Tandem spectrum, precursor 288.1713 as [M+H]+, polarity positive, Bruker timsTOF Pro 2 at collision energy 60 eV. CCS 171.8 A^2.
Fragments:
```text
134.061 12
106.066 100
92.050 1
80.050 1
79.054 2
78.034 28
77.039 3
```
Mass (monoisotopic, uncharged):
287.1634
Elemental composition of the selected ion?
C16H22N3O2+
Fragmentation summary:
134.061 C8H8NO+; 106.066 C7H8N+; 78.034 C5H4N+
Fragment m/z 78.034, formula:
C5H4N+
Loss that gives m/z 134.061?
C8H14N2O
Provide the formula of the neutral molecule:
C16H21N3O2
Number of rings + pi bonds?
8
Notes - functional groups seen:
amide, lactam, pyridine, piperazine
Structure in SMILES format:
c1cccnc1CCC(=O)N1CC(=O)NC2CCCCC21
